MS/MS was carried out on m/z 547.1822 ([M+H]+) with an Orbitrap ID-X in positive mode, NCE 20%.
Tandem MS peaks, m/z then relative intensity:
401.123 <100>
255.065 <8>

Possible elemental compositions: C21H31F4N2O8P (-0.9 ppm), C18H37Cl2FN2O11 (-1.7 ppm), C27H30O12 (+2.2 ppm), C24H25ClF6N6 (+2.9 ppm), C27H31ClN2O8 (-3.6 ppm); 301 CHNOPSFCl formulas within 5 ppm
Empirical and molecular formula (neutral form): C27H30O12
Substructures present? alcohol, glycoside, benzene ring
Proposed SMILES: C1(O)C(C)OC(Oc2ccc(-c3coc4cc(OC5OC(C)C(O)C(O)C5O)ccc4c3=O)cc2)C(O)C1O
